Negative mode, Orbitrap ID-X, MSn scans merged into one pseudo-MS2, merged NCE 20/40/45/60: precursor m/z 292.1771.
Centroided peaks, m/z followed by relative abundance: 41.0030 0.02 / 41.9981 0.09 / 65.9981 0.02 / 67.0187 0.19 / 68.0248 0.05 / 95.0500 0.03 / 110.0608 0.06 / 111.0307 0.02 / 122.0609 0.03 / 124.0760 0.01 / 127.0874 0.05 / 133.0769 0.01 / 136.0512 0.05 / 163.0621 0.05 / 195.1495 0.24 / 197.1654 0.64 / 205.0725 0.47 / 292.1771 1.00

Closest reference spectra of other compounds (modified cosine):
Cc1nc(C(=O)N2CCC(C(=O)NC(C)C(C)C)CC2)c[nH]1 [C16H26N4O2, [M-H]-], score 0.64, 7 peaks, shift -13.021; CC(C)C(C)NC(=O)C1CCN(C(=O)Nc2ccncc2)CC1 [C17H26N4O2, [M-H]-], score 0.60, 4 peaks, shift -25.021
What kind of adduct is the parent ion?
[M-H]-
Which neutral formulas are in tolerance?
C9H24ClN9 (+0.2 ppm), C14H31NOS2 (-1.1 ppm), C13H27NO6 (+1.8 ppm), C14H23N5O2 (-2.7 ppm)
Proposed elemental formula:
C14H23N5O2
Molecular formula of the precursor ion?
C14H22N5O2-
Fragment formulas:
205.0725 C9H9N4O2-; 197.1654 C11H21N2O-; 195.1495 C11H19N2O-
Give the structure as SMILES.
CC(C)C(C)NC(=O)C1CCN(C(=O)c2cn[nH]n2)CC1
